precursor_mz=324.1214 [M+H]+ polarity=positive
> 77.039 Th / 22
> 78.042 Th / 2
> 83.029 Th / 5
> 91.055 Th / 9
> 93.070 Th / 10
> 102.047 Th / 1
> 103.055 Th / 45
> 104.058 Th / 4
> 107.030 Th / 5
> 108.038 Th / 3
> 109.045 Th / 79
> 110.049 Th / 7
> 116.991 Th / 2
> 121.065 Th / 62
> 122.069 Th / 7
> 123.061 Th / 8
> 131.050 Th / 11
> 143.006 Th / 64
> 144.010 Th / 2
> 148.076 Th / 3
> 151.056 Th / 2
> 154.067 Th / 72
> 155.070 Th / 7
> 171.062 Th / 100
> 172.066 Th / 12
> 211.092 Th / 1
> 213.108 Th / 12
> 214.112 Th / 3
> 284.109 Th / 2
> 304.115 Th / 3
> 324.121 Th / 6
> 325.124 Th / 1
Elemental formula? C17H16F3NO2
Ion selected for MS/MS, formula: C17H17F3NO2+
Write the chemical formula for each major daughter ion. 121.065 C8H9O+; 109.045 C7H6F+; 103.055 C8H7+
Inferred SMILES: CC(NC(=O)Cc1cccc(F)c1)c1cccc(OC(F)F)c1
Compound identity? N-{1-[3-(difluoromethoxy)phenyl]ethyl}-2-(3-fluorophenyl)acetamide
MS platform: Bruker timsTOF Pro 2
Which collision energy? stepped 20/40/60 eV
Collision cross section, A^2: 171.8
